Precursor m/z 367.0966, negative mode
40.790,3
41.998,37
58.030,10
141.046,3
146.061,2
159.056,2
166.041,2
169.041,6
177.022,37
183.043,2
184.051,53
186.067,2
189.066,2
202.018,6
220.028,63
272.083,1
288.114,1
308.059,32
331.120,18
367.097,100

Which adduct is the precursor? [M-H]-. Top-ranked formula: C19H17ClN4O2. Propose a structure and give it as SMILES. NC(=O)CC(NC(=O)c1cn[nH]c1-c1ccccc1Cl)c1ccccc1. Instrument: Orbitrap ID-X. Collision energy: stepped or merged NCE 20/30/60.
